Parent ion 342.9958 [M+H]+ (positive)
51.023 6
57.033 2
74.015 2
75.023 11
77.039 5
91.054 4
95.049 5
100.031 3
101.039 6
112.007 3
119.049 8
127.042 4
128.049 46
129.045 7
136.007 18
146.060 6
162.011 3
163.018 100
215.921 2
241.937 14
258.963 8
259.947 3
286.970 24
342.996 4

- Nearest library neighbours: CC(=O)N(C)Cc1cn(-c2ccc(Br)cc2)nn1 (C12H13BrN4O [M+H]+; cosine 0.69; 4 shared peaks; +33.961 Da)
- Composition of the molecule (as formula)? C12H12BrClN4O
- Signature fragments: 77.039 = phenyl
- Resolved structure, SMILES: CCC(=O)NCc1cn(-c2ccc(Br)cc2Cl)nn1
- Which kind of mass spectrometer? Orbitrap ID-X, MSn scans merged into one pseudo-MS2
- Collision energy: NCE 20/30/40/60 merged
